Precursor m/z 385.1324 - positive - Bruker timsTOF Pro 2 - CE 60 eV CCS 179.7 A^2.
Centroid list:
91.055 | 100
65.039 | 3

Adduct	[M+H]+
Formula	C21H21ClN2O3
Fragments	91.055 C7H7+, 65.039 C5H5+
Groups	imide, methoxy, tertiary amine, benzene ring, pyrrolidine, aryl chloride
Smiles	COc1cccc(CN2C(=O)C3CN(Cc4ccccc4)CC3C2=O)c1Cl
